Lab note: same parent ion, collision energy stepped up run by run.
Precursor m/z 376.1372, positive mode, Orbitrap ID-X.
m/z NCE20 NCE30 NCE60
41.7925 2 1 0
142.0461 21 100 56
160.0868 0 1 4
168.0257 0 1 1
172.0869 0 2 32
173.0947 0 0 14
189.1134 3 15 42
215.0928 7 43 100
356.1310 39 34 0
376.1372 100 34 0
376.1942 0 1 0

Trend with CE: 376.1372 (C18H17F3N5O+) dominant early, 215.0928 (C11H11N4O+) dominant late.
- Adduct: [M+H]+
- Formula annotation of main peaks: 356.1310 C18H16F2N5O+, 215.0928 C11H11N4O+, 189.1134 C10H13N4+, 173.0947 C10H11N3+, 172.0869 C10H10N3+, 142.0461 C7H6F2N+
- Molecular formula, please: C18H16F3N5O
- SMILES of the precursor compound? Cn1nc(-c2cccnc2)cc1CNC(=O)Nc1ccc(C(F)(F)F)cc1
